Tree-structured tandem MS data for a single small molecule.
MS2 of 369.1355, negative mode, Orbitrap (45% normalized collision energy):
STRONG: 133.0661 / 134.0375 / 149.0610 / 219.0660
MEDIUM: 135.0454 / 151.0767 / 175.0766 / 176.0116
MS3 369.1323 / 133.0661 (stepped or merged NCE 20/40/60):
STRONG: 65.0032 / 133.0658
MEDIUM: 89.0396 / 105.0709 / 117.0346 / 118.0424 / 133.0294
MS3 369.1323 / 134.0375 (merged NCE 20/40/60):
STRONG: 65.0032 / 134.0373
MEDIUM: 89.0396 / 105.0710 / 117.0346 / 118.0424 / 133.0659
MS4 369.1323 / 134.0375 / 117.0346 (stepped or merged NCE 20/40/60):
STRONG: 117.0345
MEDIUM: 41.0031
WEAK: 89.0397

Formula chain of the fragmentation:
C21H21O6-, minus C12H12O5 gives C9H9O-
C21H21O6-, minus C13H15O4 gives C8H6O2-, minus HO gives C8H5O-
Question: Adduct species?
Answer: [M-H]-
Question: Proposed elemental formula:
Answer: C21H22O6
Question: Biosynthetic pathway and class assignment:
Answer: Shikimates and Phenylpropanoids / Flavonoids / Flavanones
Question: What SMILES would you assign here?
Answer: COc1cc(C2CC(=O)c3c(cc(O)c(CC=C(C)C)c3O)O2)ccc1O
Question: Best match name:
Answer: 5,7-dihydroxy-2-(4-hydroxy-3-methoxyphenyl)-6-(3-methylbut-2-enyl)-2,3-dihydrochromen-4-one
